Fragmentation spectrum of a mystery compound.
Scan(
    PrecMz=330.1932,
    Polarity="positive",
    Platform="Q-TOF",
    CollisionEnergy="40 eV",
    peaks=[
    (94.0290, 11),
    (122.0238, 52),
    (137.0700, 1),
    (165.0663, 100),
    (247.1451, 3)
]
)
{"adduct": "[M+H]+", "formula": "C17H23N5O2", "smiles": "c1nnc(C)n1CCNC(=O)c1ccnc(OC2CCCCC2)c1", "name": "2-(cyclohexyloxy)-N-[2-(3-methyl-4H-1,2,4-triazol-4-yl)ethyl]pyridine-4-carboxamide"}
